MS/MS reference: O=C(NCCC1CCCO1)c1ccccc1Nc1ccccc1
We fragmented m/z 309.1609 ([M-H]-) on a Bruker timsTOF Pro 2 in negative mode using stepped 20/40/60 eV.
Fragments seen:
m/e,Abund %
309.1620,100
168.0823,74
166.0663,34
92.0512,14
166.0730,4
CCS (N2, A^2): 176.3
